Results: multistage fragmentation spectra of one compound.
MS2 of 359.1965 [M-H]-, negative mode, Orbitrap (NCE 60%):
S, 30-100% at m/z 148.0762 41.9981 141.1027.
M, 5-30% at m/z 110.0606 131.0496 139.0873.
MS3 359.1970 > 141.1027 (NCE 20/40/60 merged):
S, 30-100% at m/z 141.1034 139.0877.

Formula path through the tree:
C20H27N2O4- -(C13H14O3)-> C7H13N2O-
Q: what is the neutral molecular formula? C20H28N2O4. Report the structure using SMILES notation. CN(C(=O)C1CCN(C(=O)CCc2ccc(C(=O)O)cc2)CC1)C(C)C.
